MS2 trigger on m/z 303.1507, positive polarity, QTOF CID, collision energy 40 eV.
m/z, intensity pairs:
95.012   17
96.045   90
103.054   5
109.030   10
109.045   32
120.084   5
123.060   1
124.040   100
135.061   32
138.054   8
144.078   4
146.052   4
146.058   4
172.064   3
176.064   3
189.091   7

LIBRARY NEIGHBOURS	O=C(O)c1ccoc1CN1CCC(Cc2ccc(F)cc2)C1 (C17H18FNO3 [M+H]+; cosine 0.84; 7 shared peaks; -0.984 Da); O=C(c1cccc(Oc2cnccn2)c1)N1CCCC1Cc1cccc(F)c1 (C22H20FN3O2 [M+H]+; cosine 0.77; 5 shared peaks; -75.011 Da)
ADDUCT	[M+H]+
CANDIDATE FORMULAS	C10H19FN8S (-1.1 ppm), C17H19FN2O2 (+1.2 ppm), C12H22F4N2S (-1.9 ppm), C12H19F5N2O (+5.5 ppm); 32 CHNOPSFCl formulas within 10 ppm
FORMULA	C17H19FN2O2
FRAGMENTS	135.061 C9H8F+, 124.040 C6H6NO2+, 109.045 C7H6F+, 96.045 C5H6NO+, 95.012 C5H3O2+
SMILES	Fc1cccc(CC2CCCN2C(=O)c2coc(CN)c2)c1
NAME	1-(4-{2-[(3-fluorophenyl)methyl]pyrrolidine-1-carbonyl}furan-2-yl)methanamine
